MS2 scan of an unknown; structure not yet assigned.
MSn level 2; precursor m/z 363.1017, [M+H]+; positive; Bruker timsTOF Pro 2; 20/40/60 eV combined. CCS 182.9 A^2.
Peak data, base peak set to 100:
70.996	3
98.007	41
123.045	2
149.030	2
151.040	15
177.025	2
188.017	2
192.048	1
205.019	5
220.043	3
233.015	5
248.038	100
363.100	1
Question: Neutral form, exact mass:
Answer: 362.0936
Question: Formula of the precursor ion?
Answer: C17H19N2O5S+
Question: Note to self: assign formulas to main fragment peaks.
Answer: 248.038 C12H10NO3S+; 151.040 C8H7O3+; 98.007 C4H4NS+
Question: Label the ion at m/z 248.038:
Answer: C12H10NO3S+
Question: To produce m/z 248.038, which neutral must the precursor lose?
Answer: C5H9NO2
Question: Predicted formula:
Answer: C17H18N2O5S
Question: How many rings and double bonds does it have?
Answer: 10
Question: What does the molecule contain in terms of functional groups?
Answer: carboxylic acid, amide, methoxy, benzene ring, pyrrolidine, thiazole
Question: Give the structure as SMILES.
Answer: COc1cc(C(=O)N2CCCC2C(=O)O)ccc1OCc1cscn1
